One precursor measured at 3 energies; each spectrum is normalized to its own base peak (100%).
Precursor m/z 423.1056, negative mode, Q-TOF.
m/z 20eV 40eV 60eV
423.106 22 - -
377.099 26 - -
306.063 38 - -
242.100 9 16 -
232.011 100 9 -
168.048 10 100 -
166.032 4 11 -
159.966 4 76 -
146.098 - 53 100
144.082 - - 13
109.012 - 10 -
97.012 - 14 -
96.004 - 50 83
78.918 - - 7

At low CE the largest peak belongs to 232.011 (C8H10NO3S2-); by high CE, 146.098 (C10H12N-) is largest.
adduct: [M+HCOO]-
formula: C18H22N2O3S2
smiles: CCc1cccc2c1N(S(=O)(=O)c1ccc(CCNC(C)=O)s1)CC2
name: N-(2-{5-[(7-ethyl-2,3-dihydro-1H-indol-1-yl)sulfonyl]thiophen-2-yl}ethyl)acetamide
